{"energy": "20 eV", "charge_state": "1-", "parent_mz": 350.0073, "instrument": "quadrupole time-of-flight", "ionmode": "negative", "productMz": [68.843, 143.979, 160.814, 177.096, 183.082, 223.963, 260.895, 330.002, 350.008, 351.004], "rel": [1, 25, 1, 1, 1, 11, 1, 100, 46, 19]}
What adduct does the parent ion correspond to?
[M-H]-
Which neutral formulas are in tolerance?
C13H12ClF2NO4S (+0.6 ppm), C17H4ClF2N5 (+6.4 ppm), C10H10FN3O8S (-7.7 ppm); 127 CHNOPSFCl formulas within 10 ppm
Give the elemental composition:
C13H12ClF2NO4S
Main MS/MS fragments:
330.002 C13H10ClFNO4S-
Please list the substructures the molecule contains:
carboxylic acid, sulfonamide, benzene ring, pyrrolidine, aryl fluoride, aryl chloride
Predicted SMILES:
O=C(O)C1CC2CCC1N2S(=O)(=O)c1c(Cl)ccc(F)c1F
